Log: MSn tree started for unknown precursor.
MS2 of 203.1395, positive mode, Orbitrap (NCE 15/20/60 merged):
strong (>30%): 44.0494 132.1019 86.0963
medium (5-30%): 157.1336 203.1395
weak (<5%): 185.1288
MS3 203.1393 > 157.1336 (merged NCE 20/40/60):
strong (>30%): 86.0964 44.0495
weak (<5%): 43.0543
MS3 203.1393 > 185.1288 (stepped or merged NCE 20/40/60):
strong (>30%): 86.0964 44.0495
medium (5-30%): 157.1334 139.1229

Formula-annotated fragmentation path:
C9H19N2O3+ -(CH2O2)-> C8H17N2O+
C9H19N2O3+ -(H2O)-> C9H17N2O2+
1. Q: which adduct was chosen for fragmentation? [M+H]+
2. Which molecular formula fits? C9H18N2O3
3. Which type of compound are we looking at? Organic acids and derivatives > Carboxylic acids and derivatives > Amino acids, peptides, and analogues
4. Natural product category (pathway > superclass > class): Amino acids and Peptides / Small peptides / Dipeptides
5. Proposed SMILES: CC(C)CC(NC(=O)C(C)N)C(=O)O
6. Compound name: l-alanyl-l-leucine
